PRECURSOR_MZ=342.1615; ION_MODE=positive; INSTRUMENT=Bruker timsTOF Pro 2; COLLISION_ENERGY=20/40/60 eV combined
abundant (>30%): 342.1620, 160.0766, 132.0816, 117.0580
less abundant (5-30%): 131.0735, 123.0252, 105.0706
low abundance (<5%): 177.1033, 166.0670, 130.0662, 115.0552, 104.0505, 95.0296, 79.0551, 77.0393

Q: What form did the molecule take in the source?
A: [M+H]+
Q: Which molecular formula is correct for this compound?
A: C19H20FN3O2
Q: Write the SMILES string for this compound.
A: Cc1nc(C2CC2)ccc1C(=O)NCCNC(=O)c1ccc(F)cc1
